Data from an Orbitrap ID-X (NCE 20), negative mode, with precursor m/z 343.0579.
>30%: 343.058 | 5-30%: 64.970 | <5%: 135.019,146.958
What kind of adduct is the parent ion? [M-H]-
Which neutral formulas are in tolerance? C17H16N2O2S2 (-0.4 ppm), C10H18Cl2N4O5 (-0.7 ppm), C8H13F5N2O7 (+2.6 ppm), C12H16F3O6P (+4.4 ppm); 59 CHNOPSFCl formulas within 5 ppm
What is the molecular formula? C17H16N2O2S2
What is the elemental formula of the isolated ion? C17H15N2O2S2-
What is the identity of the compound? N-{[2-(3-METHYLPHENYL)PYRIDIN-3-YL]METHYL}THIOPHENE-2-SULFONAMIDE
Annotation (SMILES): Cc1cccc(-c2ncccc2CNS(=O)(=O)c2cccs2)c1
